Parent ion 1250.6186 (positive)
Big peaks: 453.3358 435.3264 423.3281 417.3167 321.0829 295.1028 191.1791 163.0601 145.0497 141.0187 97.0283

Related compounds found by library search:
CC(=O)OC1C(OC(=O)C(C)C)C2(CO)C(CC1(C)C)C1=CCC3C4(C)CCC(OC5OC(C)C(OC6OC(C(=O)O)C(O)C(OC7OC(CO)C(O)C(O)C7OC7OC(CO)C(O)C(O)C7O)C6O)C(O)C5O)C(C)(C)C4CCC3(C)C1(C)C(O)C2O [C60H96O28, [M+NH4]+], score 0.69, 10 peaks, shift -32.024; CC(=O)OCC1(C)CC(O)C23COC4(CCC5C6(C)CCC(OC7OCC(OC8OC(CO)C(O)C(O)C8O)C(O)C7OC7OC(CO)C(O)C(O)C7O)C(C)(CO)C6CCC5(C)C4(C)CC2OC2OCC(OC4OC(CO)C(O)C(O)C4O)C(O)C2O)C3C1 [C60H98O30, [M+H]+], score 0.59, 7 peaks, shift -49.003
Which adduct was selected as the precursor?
[M+NH4]+
What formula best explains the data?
C59H92O27
PRECURSOR_FORMULA:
C59H96NO27+
Superclass/class:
Prenol lipids / Terpene glycosides
Write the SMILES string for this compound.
C12(C)C(=CCC3C4(C)CCC(OC5OC(C(=O)O)C(O)C(OC6OCC(O)C(OC7OCC(O)C(O)C7O)C6O)C5OC5OC(CO)C(O)C(O)C5O)C(C)(C)C4CCC31C)C1CC(C)(C)C(OC(=O)C(C)=CC)C(OC(C)=O)C1(CO)C(O)C2O
Instrument:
Orbitrap ID-X
Energy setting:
20% (normalized)
